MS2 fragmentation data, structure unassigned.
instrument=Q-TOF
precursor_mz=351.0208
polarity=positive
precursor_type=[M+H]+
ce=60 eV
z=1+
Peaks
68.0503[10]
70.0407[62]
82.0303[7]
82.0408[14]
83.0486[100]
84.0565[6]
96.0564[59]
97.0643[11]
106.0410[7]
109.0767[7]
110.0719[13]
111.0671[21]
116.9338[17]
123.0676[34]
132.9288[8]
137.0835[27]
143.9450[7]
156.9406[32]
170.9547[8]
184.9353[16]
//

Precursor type [M+H]+; M(neutral) = 351.0208 - 1.0073 = 350.0135 Da.
Allowing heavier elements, C12H11BrN6O2 fits at +2.4 ppm (RDBE 10).
Breaking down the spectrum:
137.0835 C6H9N4+, loss of C6H3BrN2O2
123.0676 C5H7N4+, loss of C7H5BrN2O2
111.0671 C4H7N4+, loss of C8H5BrN2O2
96.0564 C4H6N3+, loss of C8H6BrN3O2
70.0407 C2H4N3+, loss of C10H8BrN3O2
The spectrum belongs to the C12H11BrN6O2 compound CN1Cc2nncn2CC1c1nc(-c2ccc(Br)o2)no1.
Because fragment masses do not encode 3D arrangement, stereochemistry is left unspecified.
